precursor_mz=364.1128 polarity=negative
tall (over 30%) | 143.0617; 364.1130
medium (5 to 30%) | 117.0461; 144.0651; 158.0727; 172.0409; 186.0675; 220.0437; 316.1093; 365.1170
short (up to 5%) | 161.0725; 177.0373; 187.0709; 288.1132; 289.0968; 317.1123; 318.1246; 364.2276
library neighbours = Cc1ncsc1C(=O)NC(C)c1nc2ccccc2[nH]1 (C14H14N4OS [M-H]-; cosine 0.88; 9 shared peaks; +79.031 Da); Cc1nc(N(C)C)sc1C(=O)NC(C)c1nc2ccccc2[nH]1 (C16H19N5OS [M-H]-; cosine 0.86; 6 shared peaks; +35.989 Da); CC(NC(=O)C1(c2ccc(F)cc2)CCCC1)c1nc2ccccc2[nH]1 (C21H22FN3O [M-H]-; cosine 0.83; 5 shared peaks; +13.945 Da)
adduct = [M-H]-
formula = C20H19N3O2S
smiles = CSCc1c(C(=O)NC(C)c2nc3ccccc3[nH]2)oc2ccccc12
name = N-[1-(1H-1,3-benzodiazol-2-yl)ethyl]-3-[(methylsulfanyl)methyl]-1-benzofuran-2-carboxamide
instrument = Bruker timsTOF Pro 2
collision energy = stepped 20/40/60 eV
ccs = 194.3
